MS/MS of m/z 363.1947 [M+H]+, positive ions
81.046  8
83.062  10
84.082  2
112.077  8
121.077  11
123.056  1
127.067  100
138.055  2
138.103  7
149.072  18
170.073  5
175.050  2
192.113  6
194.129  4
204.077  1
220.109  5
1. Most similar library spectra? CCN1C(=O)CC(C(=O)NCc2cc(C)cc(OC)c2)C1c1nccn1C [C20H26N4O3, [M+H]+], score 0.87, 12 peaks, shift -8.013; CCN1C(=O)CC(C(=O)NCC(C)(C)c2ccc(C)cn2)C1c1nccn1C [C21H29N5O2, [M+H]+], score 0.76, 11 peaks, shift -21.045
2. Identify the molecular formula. C17H23FN6O2
3. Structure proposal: c1cn(C)c(C2C(C(=O)NCc3cnn(CCF)c3)CC(=O)N2CC)n1
4. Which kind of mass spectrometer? Bruker timsTOF Pro 2
5. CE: 40 eV
6. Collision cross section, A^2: 185.4
